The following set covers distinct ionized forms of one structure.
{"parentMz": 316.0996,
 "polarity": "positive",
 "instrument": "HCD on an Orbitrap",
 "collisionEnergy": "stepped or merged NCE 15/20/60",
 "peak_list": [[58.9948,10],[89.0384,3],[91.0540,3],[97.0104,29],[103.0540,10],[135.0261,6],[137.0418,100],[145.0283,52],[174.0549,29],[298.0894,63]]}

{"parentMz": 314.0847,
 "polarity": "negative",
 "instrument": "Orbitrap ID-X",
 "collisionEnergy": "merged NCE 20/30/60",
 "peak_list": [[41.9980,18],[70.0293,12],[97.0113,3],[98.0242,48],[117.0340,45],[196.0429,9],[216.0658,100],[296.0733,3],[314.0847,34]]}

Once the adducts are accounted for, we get 315.0923 from 316.0996 as [M+H]+, 315.0920 from 314.0847 as [M-H]-.
formula: C17H17NO3S
fragments: from the [M-H]- precursor, 216.0658 C12H10NO3-; 117.0340 C8H5O-; 98.0242 C4H4NO2-; 70.0293 C3H4NO-; 41.9980 CNO-
smiles: CC(O)(CNC(=O)c1cc2ccccc2o1)Cc1ccsc1
name: N-[2-hydroxy-2-methyl-3-(thiophen-3-yl)propyl]-1-benzofuran-2-carboxamide
